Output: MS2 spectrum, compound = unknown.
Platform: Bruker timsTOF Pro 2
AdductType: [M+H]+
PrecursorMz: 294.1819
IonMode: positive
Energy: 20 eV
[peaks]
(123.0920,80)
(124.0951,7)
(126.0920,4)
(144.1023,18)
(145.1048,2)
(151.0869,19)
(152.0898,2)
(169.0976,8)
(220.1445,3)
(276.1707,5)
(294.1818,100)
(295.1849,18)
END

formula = C15H23N3O3
groups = carboxylic acid, amide, pyrazole
smiles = Cc1nn(C)c(C)c1CC(=O)N(CC(C)C(=O)O)C1CC1
